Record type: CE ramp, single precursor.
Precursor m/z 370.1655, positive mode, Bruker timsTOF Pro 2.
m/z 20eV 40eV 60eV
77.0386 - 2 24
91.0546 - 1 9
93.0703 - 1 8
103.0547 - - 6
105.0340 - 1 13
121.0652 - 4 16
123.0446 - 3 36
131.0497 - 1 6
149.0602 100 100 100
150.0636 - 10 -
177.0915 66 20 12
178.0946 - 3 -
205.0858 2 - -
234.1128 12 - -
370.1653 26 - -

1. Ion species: [M+H]+
2. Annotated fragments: 234.1128 C13H16NO3+, 177.0915 C11H13O2+, 149.0602 C9H9O2+, 123.0446 C7H7O2+, 121.0652 C8H9O+, 105.0340 C7H5O+, 77.0386 C6H5+
3. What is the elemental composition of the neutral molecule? C21H23NO5
4. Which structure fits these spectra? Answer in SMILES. CC(C)(C(=O)NCc1ccc2c(c1)OCCO2)c1ccc2c(c1)OCCO2
